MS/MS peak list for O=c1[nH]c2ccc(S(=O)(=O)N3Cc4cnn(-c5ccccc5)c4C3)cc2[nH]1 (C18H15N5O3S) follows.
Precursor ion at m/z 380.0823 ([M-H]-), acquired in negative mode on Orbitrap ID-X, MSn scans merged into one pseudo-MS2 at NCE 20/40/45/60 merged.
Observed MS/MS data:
(41.9984 20%)
(65.9984 5%)
(107.0248 3%)
(119.0252 4%)
(132.0328 38%)
(133.0408 25%)
(135.0200 23%)
(148.0277 100%)
(195.9942 4%)
(197.0025 2%)
(380.0822 44%)
